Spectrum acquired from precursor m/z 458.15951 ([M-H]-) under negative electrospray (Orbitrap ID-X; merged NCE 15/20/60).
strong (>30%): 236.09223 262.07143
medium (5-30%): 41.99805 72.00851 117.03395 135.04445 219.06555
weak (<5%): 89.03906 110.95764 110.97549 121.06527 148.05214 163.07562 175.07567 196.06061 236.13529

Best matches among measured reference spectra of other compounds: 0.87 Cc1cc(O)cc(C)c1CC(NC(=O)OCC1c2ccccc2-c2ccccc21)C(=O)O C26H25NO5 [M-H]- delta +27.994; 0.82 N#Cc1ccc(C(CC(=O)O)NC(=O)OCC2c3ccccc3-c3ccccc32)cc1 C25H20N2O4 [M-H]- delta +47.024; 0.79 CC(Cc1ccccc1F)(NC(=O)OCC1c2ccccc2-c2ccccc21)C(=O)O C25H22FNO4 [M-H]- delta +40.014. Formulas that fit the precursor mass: C16H27ClN9O3P (+1.1 ppm), C17H35Cl2N5OS2 (+1.7 ppm), C27H25NO6 (-3.1 ppm), C20H25ClF3N5O2 (+4.1 ppm); 103 CHNOPSFCl formulas within 5 ppm. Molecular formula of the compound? C27H25NO6. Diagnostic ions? 41.99805 = cyanate. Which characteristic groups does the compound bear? carboxylic acid, carbamate, benzene ring. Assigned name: Fmoc-DOPA(acetonide)-OH. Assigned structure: CC1(C)Oc2ccc(CC(NC(=O)OCC3c4ccccc4-c4ccccc43)C(=O)O)cc2O1.
